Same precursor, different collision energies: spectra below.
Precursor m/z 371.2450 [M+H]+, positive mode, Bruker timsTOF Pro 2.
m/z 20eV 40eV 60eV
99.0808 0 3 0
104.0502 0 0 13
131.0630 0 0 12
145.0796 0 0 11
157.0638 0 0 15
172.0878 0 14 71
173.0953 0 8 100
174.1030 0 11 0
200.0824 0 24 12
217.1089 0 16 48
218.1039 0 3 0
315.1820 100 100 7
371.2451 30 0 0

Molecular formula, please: C21H30N4O2
Inferred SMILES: Cc1nn(C(C)(C)C)c2nc(C3CC3)cc(C(=O)NC(C)C3CCCO3)c12
Annotated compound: 1-tert-butyl-6-cyclopropyl-3-methyl-N-[1-(oxolan-2-yl)ethyl]-1H-pyrazolo[3,4-b]pyridine-4-carboxamide
